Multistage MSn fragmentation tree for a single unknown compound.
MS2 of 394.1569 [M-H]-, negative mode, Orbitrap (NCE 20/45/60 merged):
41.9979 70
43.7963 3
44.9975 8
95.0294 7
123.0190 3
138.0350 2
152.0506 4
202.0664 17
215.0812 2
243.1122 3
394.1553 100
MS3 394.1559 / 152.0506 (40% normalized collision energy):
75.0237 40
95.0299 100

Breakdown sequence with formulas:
C22H21FN3O3-, minus C11H15FN2O3 gives C11H6N-
Question: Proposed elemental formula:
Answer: C22H22FN3O3
Question: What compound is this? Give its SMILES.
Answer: Cc1ccc(CN2C(=O)NC3(CCCN(C(=O)c4cccc(F)c4)C3)C2=O)cc1
